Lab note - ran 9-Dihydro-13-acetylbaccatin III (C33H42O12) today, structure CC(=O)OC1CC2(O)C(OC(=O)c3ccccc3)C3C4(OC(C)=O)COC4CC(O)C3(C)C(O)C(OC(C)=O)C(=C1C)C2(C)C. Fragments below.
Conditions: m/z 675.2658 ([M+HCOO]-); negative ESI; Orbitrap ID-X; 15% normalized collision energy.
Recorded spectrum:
  m/z (Th)     height
---------------------
  121.0289       48.0
  587.2483      100.0
  629.2541        7.9
